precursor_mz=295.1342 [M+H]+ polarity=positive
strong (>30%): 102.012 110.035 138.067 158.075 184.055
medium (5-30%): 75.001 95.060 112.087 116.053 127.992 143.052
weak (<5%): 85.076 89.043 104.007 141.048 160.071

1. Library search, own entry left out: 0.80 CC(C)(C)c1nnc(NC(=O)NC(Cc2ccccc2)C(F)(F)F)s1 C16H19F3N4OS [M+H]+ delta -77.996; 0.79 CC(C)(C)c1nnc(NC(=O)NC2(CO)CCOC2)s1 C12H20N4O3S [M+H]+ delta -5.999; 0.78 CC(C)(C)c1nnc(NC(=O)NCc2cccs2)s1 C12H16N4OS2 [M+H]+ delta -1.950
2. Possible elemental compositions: C9H19FN6O2S (-1.7 ppm), C12H18N6OS (+2.2 ppm), C11H23ClN4OS (-4.0 ppm), C10H20FN4O3P (+4.1 ppm), C6H18ClF3N8 (-8.8 ppm); 30 CHNOPSFCl formulas within 10 ppm
3. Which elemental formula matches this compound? C12H18N6OS
4. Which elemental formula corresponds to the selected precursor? C12H19N6OS+
5. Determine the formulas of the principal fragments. 184.055 C7H10N3OS+; 158.075 C6H12N3S+; 138.067 C6H8N3O+; 110.035 C4H4N3O+; 102.012 C2H4N3S+
6. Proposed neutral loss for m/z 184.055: C5H9N3
7. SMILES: CCn1cc(NC(=O)Nc2nnc(C(C)(C)C)s2)cn1
8. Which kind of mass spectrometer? Bruker timsTOF Pro 2
9. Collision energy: 40 eV
10. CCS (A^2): 175.3
